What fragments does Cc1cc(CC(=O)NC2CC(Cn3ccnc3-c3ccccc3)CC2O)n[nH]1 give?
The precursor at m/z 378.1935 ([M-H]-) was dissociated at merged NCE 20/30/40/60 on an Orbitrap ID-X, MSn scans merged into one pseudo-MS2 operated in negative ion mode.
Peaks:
mass/charge | 143.0609 | 95.0611 | 378.1923 | 121.0402 | 40.0190 | 41.9980 | 65.0142 | 111.0562
Rel. Int. | 100 | 31 | 29 | 7 | 7 | 5 | 5 | 4
assignment | C9H7N2- | C5H7N2- | C21H24N5O2- | C6H5N2O- | C2H2N- | CNO- | C3HN2- | C5H7N2O-
